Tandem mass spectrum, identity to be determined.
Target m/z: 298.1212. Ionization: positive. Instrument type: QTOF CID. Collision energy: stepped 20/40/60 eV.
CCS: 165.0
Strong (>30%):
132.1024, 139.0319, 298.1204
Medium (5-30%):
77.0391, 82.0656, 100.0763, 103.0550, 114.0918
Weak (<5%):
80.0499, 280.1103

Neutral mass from [M+H]+: 298.1212 - 1.0073 = 297.1139 Da.
Elemental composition C15H20ClNO3 (+2.5 ppm, RDBE 6), picked from 32 formulas within 10 ppm.
Reading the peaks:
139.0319 C8H8Cl+, loss of C7H13NO3
132.1024 C6H14NO2+, loss of C9H7ClO
114.0918 C6H12NO+, loss of C9H9ClO2
103.0550 C8H7+, loss of C7H14ClNO3
100.0763 C5H10NO+, loss of C10H11ClO2
82.0656 C5H8N+, loss of C10H13ClO3
77.0391 C6H5+, loss of C9H16ClNO3; phenyl
The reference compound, COC1CC(CO)N(C(=O)Cc2cccc(C)c2Cl)C1, has the formula C15H20ClNO3.
